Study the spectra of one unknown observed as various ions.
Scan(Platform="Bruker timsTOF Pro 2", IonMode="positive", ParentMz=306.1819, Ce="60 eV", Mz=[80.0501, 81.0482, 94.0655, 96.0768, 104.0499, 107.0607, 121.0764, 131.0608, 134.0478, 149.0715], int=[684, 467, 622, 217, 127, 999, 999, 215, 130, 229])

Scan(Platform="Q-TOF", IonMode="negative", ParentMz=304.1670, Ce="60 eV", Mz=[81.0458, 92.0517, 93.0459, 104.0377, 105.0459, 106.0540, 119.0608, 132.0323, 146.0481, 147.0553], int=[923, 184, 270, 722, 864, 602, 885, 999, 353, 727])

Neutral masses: 305.1746 from 306.1819 as [M+H]+; 305.1743 from 304.1670 as [M-H]-.
{"formula": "C16H23N3O3", "fragments": "from the [M-H]- precursor, 147.0553 C8H7N2O-; 132.0323 C7H4N2O-; 119.0608 C7H7N2-; 105.0459 C6H5N2-; 81.0458 C4H5N2-", "smiles": "Cn1cncc1C1CC1C(=O)N1CCCC(CCC(=O)O)C1", "name": "rac-3-{1-[(1R,2R)-2-(1-methyl-1H-imidazol-5-yl)cyclopropanecarbonyl]piperidin-3-yl}propanoic acid"}
